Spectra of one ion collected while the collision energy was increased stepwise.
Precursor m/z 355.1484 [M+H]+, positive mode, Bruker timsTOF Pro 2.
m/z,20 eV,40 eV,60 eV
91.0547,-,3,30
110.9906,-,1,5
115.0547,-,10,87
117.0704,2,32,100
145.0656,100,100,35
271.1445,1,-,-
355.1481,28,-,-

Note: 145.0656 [C10H9O+] is the top peak at low CE, replaced by 117.0704 [C9H9+] once the energy is high.
fragments: 145.0656 C10H9O+, 117.0704 C9H9+, 115.0547 C9H7+, 91.0547 C7H7+
formula: C20H22N2O2S
smiles: O=C(c1cccs1)N1CCCN(C(=O)c2cccc3c2CCC3)CC1
